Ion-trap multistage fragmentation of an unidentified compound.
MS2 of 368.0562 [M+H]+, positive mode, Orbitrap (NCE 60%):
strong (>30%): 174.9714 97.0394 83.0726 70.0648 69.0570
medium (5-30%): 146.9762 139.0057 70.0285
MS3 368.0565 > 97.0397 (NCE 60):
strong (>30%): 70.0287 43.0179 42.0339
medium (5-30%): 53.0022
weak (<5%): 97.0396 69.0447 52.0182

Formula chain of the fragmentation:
C16H16Cl2N3O3+ -(C12H11Cl2NO2)-> C4H5N2O+
Anyone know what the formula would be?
C16H15Cl2N3O3
Enter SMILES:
c1(Cl)ccc(OCC(=O)N2CCC(Oc3ccncn3)C2)c(Cl)c1
